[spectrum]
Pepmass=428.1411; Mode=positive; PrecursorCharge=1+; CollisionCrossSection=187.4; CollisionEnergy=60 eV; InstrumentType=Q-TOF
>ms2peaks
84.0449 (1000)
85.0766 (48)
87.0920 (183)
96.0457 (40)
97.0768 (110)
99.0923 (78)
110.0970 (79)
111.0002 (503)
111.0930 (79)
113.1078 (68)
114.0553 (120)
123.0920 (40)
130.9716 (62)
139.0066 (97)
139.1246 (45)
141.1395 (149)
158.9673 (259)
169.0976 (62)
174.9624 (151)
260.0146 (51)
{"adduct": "[M+H]+", "formula": "C19H26ClN3O4S", "smiles": "C1C(C(=O)N2CCN(C3CCC3)CC2)OCCN1S(=O)(=O)c1ccccc1Cl"}
